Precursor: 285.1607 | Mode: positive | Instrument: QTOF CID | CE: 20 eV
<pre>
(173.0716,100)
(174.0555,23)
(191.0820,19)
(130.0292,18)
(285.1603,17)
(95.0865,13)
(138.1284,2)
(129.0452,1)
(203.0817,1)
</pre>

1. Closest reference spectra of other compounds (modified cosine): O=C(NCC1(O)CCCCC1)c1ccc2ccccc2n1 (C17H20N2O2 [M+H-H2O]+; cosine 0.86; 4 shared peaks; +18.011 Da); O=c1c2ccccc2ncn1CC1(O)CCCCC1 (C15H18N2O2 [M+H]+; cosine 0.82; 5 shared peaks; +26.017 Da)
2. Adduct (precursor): [M+H]+
3. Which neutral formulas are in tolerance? C12H23F3N2S (+0.1 ppm), C17H20N2O2 (+3.3 ppm), C14H24ClF3 (+5.5 ppm), C12H18F2N6 (-9.4 ppm); 22 CHNOPSFCl formulas within 10 ppm
4. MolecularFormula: C17H20N2O2
5. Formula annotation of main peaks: 191.0820 C10H11N2O2+; 174.0555 C10H8NO2+; 173.0716 C10H9N2O+
6. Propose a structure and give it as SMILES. c1ccc(C#N)cc1C(=O)N1CCOCC12CCCCC2
